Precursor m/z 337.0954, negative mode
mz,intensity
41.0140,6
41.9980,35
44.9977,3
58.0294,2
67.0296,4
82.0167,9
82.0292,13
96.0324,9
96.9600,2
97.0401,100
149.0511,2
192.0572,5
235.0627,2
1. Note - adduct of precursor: [M+HCOO]-
2. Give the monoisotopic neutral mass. 292.0972
3. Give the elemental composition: C13H13FN4O3
4. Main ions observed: 97.0401 C4H5N2O-, 82.0292 C4H4NO-, 41.9980 CNO-
5. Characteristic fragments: 41.9980 = cyanate
6. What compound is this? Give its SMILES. Cc1cc(NC(=O)CNc2ccc(F)c(C(N)=O)c2)no1
7. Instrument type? Orbitrap ID-X
8. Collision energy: NCE 60
